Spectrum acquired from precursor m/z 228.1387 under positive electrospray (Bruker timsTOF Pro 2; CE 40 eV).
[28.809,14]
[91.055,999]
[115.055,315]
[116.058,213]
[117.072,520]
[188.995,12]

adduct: [M+H-H2O]+
candidate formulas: C8H19N7S (-1.1 ppm), C15H19NO2 (+1.7 ppm), C10H20ClN5 (+5.2 ppm), C10H19F4NO (+7.0 ppm), C8H16FN7O (+8.0 ppm); 6 CHNOPSFCl formulas within 10 ppm
formula: C15H19NO2
smiles: C1=CCC(C(=O)NCC(CO)c2ccccc2)C1
